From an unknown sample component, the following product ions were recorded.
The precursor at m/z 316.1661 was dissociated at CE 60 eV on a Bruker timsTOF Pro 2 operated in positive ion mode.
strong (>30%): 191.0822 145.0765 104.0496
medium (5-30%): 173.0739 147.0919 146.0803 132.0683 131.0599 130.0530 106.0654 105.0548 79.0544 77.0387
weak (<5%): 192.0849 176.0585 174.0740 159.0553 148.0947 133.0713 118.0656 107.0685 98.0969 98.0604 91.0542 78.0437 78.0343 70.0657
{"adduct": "[M+H]+", "formula": "C17H21N3O3", "smiles": "CCN1CC(COC(=O)c2ccc3c(c2)nc(C)n3C)CC1=O", "name": "(1-ethyl-5-oxopyrrolidin-3-yl)methyl 1,2-dimethyl-1H-1,3-benzodiazole-5-carboxylate"}
